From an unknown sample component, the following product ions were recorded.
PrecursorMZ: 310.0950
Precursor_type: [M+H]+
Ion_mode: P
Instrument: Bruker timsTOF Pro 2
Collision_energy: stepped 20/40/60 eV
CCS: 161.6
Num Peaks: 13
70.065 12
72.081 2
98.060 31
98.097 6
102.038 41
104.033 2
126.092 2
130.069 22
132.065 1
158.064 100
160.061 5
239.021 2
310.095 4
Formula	C10H14F3N5OS
Smiles	CC(Sc1nnnn1CC(F)(F)F)C(=O)N1CCCC1
